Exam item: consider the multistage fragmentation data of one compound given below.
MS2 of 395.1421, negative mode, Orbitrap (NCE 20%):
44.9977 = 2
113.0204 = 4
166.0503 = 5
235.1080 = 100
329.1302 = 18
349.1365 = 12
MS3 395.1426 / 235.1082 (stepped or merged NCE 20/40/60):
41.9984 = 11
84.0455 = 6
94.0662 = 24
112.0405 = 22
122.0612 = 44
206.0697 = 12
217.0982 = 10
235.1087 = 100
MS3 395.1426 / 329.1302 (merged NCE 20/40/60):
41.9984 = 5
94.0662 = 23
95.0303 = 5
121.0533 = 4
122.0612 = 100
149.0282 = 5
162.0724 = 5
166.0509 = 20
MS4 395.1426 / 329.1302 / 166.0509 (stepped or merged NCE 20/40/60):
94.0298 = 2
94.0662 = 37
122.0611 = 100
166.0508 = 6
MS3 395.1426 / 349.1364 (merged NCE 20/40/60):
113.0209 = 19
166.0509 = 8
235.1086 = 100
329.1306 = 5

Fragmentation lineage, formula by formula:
C19H21F2N2O5-, minus C7H6F2O2 gives C12H15N2O3-
C19H21F2N2O5-, minus CH3FO2 gives C18H18FN2O3-
C19H21F2N2O5-, minus CH2O2 gives C18H19F2N2O3-
Question: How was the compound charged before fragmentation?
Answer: [M+HCOO]-
Question: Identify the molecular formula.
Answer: C18H20F2N2O3
Question: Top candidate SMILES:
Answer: CCc1cc(C(=O)NC(CC)C(O)c2c(F)cccc2F)cc(=O)[nH]1
